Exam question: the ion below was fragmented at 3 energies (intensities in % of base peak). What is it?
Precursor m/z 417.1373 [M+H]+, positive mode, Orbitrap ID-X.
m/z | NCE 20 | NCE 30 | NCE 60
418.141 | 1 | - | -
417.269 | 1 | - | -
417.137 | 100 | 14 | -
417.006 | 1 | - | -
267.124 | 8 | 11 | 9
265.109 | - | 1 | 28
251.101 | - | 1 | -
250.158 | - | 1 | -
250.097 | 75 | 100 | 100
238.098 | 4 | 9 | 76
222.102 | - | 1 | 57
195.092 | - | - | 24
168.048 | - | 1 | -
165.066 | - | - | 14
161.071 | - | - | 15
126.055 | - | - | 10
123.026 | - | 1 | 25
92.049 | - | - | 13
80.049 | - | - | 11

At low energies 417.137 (C23H21N4O2S+) dominates the spectrum; 250.097 (C15H12N3O+) does so at high energies.
FRAGMENTS	267.124 C15H15N4O+; 265.109 C15H13N4O+; 250.097 C15H12N3O+; 238.098 C14H12N3O+; 222.102 C14H12N3+; 123.026 C7H7S+; 80.049 C5H6N+
FORMULA	C23H20N4O2S
SMILES	O=C(CSc1ccccc1)N1CCc2nc3cc(-c4ccccc4)[nH]n3c(=O)c2C1
